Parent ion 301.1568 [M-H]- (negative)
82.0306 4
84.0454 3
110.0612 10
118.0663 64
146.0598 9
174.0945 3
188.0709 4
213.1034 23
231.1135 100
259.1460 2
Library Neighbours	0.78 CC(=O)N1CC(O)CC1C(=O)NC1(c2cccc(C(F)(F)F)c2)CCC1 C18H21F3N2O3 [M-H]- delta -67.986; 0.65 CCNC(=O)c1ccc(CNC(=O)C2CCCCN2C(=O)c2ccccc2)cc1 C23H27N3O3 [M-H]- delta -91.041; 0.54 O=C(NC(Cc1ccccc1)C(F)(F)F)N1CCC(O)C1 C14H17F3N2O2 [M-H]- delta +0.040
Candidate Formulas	C10H22N8OS (+1.2 ppm), C9H24ClFN6O2 (+2.5 ppm), C8H24FN6O3P (+3.1 ppm), C17H22N2O3 (+3.4 ppm), C15H19FN6 (-4.8 ppm); 23 CHNOPSFCl formulas within 10 ppm
Formula	C17H22N2O3
Smiles	CC(=O)N1CC(O)CC1C(=O)NC1(c2ccccc2)CCC1
Instrument	Bruker timsTOF Pro 2
Collision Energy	40 eV
Ccs	182.1
